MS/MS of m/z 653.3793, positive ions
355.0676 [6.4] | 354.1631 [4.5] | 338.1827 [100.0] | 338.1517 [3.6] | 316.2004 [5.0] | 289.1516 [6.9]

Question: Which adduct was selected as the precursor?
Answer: [2M+Na]+
Question: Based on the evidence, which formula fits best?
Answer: C18H25N3O2
Question: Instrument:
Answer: Bruker timsTOF Pro 2
Question: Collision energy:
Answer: 20/40/60 eV combined
Question: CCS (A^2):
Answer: 235.2
